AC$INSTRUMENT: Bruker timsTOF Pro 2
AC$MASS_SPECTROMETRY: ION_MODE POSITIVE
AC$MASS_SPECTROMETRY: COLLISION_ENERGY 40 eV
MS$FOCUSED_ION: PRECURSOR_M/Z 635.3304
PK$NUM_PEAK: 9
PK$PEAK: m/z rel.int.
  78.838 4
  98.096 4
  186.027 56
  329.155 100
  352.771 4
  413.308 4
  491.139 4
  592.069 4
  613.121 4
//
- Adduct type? [2M+Na]+
- Uncharged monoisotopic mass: 306.1692
- Assigned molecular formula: C15H22N4O3
- SMILES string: CC(C)CC1COCCN1C(=O)Nc1ccc(C(N)=O)nc1
